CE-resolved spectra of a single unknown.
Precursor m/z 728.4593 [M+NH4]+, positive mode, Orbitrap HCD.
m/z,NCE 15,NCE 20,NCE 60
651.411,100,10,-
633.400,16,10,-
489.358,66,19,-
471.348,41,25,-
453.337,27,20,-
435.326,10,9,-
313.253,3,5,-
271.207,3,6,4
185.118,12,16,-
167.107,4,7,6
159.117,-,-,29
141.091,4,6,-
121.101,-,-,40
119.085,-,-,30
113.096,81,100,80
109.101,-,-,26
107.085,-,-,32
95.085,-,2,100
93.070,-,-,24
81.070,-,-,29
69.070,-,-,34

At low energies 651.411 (C36H59O10+) dominates the spectrum; 95.085 (C7H11+) does so at high energies.
{"formula": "C38H62O12", "smiles": "C1(O)C(OC2OC(CO)C(O)C(O)C2O)CC2C(=CCC3C2(C)CCC2(C)C(C(C)(O)C(=O)CCC(C)(C)O)C(OC(C)=O)CC32C)C1(C)C"}
